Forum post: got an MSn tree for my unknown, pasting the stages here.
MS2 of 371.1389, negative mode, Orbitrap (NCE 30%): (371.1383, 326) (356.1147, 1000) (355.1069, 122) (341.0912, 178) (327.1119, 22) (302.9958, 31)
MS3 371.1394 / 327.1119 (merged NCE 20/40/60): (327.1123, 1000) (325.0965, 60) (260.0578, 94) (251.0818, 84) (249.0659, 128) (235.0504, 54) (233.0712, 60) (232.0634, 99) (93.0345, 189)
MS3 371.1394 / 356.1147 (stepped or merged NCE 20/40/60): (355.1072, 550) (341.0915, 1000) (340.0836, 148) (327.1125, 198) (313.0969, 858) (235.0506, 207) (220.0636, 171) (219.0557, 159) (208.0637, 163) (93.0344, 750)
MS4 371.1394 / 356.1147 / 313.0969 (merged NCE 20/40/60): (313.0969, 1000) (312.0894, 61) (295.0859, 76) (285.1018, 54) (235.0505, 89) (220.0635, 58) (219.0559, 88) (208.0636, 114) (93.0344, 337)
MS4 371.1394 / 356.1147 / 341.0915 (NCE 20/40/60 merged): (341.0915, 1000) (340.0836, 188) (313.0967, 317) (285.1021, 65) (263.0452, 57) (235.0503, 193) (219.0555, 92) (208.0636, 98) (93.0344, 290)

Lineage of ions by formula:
C23H19N2O3-, minus C2H4O gives C21H15N2O2-
C23H19N2O3-, minus CH3 gives C22H16N2O3-, minus C2H3O gives C20H13N2O2-
C23H19N2O3-, minus CH3 gives C22H16N2O3-, minus CH3 gives C21H13N2O3-
Question: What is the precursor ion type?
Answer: [M-H]-
Question: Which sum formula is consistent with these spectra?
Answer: C23H20N2O3
Question: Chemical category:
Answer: Benzene and substituted derivatives / Diphenylethers
Question: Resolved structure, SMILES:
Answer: COc1cc2nccc(Nc3cccc(Oc4ccccc4)c3)c2cc1OC
